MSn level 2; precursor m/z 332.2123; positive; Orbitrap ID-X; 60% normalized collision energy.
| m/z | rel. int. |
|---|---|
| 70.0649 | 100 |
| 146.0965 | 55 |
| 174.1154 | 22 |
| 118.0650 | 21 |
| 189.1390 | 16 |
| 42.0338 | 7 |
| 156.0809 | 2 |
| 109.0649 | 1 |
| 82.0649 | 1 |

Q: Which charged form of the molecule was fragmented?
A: [M+H]+
Q: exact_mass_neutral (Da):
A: 331.2048
Q: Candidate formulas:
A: C22H25N3 (+0.5 ppm), C9H24F3N9O (-1.7 ppm), C19H26FN3O (-2.9 ppm), C11H28ClF2N7 (-3.8 ppm); 8 CHNOPSFCl formulas within 5 ppm
Q: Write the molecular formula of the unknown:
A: C22H25N3
Q: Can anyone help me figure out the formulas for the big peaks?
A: 174.1154 C11H14N2+; 146.0965 C10H12N+; 70.0649 C4H8N+
Q: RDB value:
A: 12
Q: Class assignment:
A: Piperazines
Q: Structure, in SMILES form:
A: Cc1cccc(N2CCN(CCc3ccc4ccccc4n3)CC2)c1
Q: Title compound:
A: Centhaquine
